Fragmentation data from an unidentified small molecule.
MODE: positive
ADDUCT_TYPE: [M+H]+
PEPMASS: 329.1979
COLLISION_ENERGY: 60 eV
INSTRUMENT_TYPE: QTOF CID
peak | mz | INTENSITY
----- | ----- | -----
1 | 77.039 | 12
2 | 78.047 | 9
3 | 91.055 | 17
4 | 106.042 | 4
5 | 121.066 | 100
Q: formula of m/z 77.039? C6H5+. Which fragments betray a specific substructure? 121.066 = methoxybenzyl; 91.055 = benzyl/tropylium; 77.039 = phenyl. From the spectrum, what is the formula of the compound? C18H24N4O2. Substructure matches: methoxy; tertiary amine; benzene ring. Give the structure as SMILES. c1cc(CN2CCCN(c3nnc(C4CC4)o3)CC2)ccc1OC. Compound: 1-(5-cyclopropyl-1,3,4-oxadiazol-2-yl)-4-[(4-methoxyphenyl)methyl]-1,4-diazepane.
